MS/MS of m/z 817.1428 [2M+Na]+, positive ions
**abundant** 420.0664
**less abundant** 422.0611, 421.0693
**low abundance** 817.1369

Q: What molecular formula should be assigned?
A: C16H19N3O5S2
Q: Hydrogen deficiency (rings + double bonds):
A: 9
Q: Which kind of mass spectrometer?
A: Bruker timsTOF Pro 2
Q: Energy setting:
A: 20 eV
Q: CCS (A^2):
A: 250.7
